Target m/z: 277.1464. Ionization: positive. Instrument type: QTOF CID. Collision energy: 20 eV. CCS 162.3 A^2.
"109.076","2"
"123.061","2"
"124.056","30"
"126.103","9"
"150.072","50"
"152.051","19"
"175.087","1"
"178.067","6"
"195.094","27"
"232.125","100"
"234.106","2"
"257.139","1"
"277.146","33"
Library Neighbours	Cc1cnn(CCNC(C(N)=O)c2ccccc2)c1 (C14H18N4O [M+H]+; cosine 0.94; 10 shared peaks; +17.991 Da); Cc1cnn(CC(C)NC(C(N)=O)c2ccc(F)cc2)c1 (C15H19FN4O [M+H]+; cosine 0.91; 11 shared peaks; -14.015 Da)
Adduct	[M+H]+
Candidate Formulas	C14H17FN4O (+1.8 ppm), C14H20N4S (-6.3 ppm), C15H26Cl2 (-7.4 ppm); 16 CHNOPSFCl formulas within 10 ppm
Formula	C14H17FN4O
Fragments	232.125 C13H15FN3+; 195.094 C10H12FN2O+; 152.051 C8H7FNO+; 150.072 C9H9FN+; 124.056 C7H7FN+
Smiles	Cc1cnn(CCNC(C(N)=O)c2ccc(F)cc2)c1
